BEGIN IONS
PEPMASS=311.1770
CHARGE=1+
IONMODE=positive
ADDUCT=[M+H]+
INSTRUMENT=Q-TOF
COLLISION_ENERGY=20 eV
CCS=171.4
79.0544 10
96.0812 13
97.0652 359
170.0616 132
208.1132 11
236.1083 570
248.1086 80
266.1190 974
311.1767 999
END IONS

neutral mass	310.1693
formula	C16H23FN2O3
precursor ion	C16H24FN2O3+
neutral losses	C2H7N (dimethylamine or ethylamine) to 266.1190
groups	amide, tertiary amine, benzene ring, aryl fluoride
smiles	c1ccc(OCC(=O)NCC2(N(C)C)CCOCC2)c(F)c1
